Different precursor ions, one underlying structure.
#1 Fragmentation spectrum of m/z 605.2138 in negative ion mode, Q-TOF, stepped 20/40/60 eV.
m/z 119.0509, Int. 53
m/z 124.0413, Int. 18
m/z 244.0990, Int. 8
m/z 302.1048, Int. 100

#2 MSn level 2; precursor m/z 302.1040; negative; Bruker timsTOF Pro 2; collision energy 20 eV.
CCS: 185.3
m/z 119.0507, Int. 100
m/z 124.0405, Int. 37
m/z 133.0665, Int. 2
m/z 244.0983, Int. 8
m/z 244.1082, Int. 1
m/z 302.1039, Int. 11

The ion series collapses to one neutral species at 303.1105 from 605.2138 as [2M-H]-, 303.1113 from 302.1040 as [M-H]-.
1. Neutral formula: C16H17NO5
2. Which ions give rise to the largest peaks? from the [M-H]- precursor, 244.0983 C14H14NO3-, 124.0405 C6H6NO2-, 119.0507 C8H7O-
3. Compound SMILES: Cc1cc(C(=O)NC(C)c2ccc(OCC(=O)O)cc2)co1
